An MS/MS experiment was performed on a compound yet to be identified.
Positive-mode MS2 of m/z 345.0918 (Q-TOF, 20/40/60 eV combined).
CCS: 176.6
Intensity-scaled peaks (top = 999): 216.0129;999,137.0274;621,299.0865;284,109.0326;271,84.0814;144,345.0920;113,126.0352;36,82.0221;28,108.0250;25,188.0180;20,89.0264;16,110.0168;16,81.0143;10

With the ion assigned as [M+H]+, the free molecule has mass 345.0918 - 1.0073 = 344.0845.
102 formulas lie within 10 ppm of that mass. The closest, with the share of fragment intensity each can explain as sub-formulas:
C12H11F3N6O3 +0.1 ppm, 100%
C14H17FN2O5S +0.9 ppm, 100%
C13H15F2N4O3P -1.3 ppm, 100%
C16H14FN4O2P +2.0 ppm, 100%
C15H10F2N6O2 +3.5 ppm, 100%
Fragment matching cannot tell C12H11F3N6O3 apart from C14H17FN2O5S; the correct formula is C14H17FN2O5S (+0.9 ppm, RDBE 7).
Diagnostic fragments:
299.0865 C13H16FN2O3S+, loss of formic acid (or H2O + CO) (CH2O2)
216.0129 C8H7FNO3S+, loss of C6H11NO2
84.0814 C5H10N+, loss of C9H8FNO5S
These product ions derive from CC1(C(=O)O)CCCN1C(=O)c1ccc(F)c(NS(C)(=O)=O)c1, molecular formula C14H17FN2O5S.
